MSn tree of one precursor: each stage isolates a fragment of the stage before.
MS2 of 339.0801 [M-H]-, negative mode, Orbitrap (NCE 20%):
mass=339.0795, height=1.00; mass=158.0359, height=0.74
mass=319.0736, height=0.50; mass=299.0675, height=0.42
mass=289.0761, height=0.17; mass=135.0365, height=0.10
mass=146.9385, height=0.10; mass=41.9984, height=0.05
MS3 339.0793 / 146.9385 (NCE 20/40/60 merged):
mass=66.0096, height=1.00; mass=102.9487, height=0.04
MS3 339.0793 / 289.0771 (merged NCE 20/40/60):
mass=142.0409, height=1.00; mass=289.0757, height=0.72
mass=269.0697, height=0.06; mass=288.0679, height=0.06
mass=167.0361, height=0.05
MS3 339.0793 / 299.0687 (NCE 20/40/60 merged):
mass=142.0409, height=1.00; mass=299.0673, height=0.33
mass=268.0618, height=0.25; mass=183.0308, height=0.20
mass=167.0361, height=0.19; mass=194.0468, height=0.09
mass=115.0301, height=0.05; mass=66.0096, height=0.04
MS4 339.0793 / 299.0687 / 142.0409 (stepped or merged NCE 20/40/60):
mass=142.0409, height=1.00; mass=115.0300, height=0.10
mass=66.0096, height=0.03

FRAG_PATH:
C16H9F2N6O-, minus F2H2 gives C16H7N6O-
FORMULA	C16H10F2N6O
CLASS	Aniline and substituted anilines
SMILES	Fc1ccccc1Nc1nc2nonc2nc1Nc1ccccc1F
